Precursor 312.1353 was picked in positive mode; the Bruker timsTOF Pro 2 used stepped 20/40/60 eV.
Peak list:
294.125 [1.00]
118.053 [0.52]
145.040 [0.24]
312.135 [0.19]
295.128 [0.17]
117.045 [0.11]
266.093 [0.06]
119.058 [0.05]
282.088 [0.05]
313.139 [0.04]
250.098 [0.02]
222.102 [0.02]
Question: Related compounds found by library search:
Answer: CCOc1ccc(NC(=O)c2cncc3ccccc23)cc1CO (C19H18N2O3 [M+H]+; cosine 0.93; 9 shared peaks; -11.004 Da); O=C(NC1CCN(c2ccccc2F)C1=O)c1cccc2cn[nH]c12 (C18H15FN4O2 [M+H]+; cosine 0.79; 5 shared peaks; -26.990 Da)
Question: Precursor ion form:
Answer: [M+H]+
Question: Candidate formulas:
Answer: C17H17N3O3 (+3.3 ppm), C12H18ClN7O (+6.1 ppm), C13H23ClFNO4 (-6.2 ppm), C14H18F5NO (-9.1 ppm); 35 CHNOPSFCl formulas within 10 ppm
Question: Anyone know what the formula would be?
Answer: C17H17N3O3
Question: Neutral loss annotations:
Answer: H2O (water) to 294.125; C2H6O (ethanol) to 266.093
Question: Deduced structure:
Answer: c1cn2ccc(C(=O)Nc3ccc(OCC)c(CO)c3)cc2n1
